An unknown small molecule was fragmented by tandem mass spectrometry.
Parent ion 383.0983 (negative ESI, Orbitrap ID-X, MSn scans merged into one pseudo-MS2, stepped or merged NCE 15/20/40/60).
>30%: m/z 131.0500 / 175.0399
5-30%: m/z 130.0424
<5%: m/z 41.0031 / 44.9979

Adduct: [M+HCOO]-
Formula: C16H18O8
Np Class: Shikimates and Phenylpropanoids > Coumarins
Name: Gerberinside
Smiles: Cc1cccc2oc(=O)cc(OC3OC(CO)C(O)C(O)C3O)c12
